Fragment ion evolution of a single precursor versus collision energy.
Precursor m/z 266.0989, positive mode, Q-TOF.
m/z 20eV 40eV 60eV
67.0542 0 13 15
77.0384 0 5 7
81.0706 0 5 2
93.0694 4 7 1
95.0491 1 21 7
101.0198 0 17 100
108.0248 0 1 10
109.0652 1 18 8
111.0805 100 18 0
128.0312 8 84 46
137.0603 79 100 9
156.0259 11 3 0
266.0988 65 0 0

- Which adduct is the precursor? [M+H]+
- Identify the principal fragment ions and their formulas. 156.0259 C7H4F2NO+, 137.0603 C8H9O2+, 128.0312 C6H4F2N+, 111.0805 C7H11O+, 109.0652 C7H9O+, 95.0491 C6H7O+, 67.0542 C5H7+
- What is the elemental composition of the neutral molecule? C14H13F2NO2
- Canonical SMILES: Cc1oc(C)c(C(=O)Nc2ccc(F)cc2F)c1C
